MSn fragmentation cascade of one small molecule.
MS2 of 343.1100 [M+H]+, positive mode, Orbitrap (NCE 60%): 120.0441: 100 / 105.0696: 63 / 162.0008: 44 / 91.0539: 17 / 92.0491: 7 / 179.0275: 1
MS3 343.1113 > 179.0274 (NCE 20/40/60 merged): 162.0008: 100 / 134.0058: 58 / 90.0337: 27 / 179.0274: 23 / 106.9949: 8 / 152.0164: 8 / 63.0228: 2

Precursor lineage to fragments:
C18H19N2O3S+ -(C10H12O2)-> C8H7N2OS+
{"formula": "C18H18N2O3S", "name": "methyl 2-({[(3-phenylpropanoyl)amino]carbothioyl}amino)benzoate", "smiles": "COC(=O)c1ccccc1NC(=S)NC(=O)CCc1ccccc1"}
